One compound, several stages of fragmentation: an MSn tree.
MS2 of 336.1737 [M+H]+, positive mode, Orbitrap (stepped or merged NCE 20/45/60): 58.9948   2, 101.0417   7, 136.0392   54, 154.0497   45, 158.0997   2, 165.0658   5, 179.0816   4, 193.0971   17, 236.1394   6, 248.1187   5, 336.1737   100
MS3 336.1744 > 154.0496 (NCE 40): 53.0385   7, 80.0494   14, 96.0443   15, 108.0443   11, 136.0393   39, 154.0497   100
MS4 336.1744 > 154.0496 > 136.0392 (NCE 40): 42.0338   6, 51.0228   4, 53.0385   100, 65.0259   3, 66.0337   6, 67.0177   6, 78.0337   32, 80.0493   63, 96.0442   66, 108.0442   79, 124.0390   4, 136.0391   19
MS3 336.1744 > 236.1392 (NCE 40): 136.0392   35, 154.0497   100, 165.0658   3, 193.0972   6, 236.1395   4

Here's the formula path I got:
C17H26N3O2S+ -(C5H8S)-> C12H18N3O2+
Q: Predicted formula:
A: C17H25N3O2S
Q: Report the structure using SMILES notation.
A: Cn1cccc(C(=O)N2CCCN(C3CCSCC3)CC2)c1=O
